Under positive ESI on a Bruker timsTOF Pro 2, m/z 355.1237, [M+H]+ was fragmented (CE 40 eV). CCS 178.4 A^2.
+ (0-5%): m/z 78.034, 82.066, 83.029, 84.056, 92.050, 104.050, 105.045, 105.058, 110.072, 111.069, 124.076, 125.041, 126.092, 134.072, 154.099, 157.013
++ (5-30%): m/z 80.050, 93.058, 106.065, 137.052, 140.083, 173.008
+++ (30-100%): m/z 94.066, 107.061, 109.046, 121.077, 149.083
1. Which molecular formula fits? C15H19FN4O3S
2. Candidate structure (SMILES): S(=O)(=O)(c1c(C)cccc1F)N1CC(OC)C(c2cn(C)nn2)C1
3. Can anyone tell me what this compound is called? 4-[(3S,4S)-1-(2-fluoro-6-methylbenzenesulfonyl)-4-methoxypyrrolidin-3-yl]-1-methyl-1H-1,2,3-triazole
